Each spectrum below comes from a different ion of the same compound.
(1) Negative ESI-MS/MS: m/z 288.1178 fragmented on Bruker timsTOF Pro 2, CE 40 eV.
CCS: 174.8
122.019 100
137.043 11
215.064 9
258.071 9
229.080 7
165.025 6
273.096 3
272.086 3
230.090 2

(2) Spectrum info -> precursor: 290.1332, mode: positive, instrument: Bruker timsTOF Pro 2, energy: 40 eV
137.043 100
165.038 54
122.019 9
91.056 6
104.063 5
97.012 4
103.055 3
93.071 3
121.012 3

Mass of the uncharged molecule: 289.1251 from 288.1178 as [M-H]-, 289.1259 from 290.1332 as [M+H]+.
Formula: C15H19N3OS
Fragments: from the [M+H]+ precursor, 165.038 C9H9OS+, 137.043 C8H9S+, 122.019 C7H6S+, 103.055 C8H7+, 91.056 C7H7+
Smiles: CSc1ccc(C)c(C(=O)Nc2c(C)c(C)nn2C)c1
